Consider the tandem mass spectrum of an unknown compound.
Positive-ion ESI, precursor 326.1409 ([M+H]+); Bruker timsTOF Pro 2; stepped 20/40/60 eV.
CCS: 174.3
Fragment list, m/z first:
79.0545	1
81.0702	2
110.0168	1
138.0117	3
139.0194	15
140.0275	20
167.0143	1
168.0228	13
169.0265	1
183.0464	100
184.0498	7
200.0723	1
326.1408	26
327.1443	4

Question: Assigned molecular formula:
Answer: C16H20FNO5
Question: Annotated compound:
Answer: 4-(6-fluoro-2,3-dimethoxybenzamido)cyclohexane-1-carboxylic acid
Question: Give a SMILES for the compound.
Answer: COc1ccc(F)c(C(=O)NC2CCC(C(=O)O)CC2)c1OC
